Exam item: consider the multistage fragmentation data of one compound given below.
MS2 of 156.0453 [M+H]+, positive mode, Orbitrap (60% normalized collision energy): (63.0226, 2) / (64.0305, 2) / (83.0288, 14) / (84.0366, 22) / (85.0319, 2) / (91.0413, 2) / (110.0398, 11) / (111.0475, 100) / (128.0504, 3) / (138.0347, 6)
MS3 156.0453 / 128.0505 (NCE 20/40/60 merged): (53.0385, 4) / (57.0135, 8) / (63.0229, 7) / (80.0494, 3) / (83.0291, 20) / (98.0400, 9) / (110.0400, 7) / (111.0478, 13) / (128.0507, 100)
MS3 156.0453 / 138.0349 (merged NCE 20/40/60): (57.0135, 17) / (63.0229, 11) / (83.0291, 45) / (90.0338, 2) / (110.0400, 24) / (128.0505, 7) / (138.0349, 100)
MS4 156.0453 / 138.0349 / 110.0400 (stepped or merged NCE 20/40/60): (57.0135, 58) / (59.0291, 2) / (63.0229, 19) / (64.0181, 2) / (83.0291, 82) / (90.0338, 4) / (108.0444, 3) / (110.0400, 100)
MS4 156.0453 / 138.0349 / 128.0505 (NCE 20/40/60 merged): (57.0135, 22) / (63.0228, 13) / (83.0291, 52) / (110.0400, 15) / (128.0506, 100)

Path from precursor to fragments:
C7H7FNO2+, minus CO gives C6H7FNO+
C7H7FNO2+, minus H2O gives C7H5FNO+, minus CO gives C6H5FN+
- Molecular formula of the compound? C7H6FNO2
- Structure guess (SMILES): O=C(O)Cc1cncc(F)c1
- What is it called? 2-(5-Fluoropyridin-3-yl)acetic acid
